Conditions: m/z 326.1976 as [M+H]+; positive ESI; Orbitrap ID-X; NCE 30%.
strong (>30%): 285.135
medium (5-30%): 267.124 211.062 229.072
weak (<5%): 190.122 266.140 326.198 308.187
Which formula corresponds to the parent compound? C18H23N5O. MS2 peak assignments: 267.124 C15H15N4O+, 211.062 C11H7N4O+. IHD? 10. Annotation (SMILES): CCCNC(=O)c1c(N)n(CC(C)C)c2nc3ccccc3nc12.
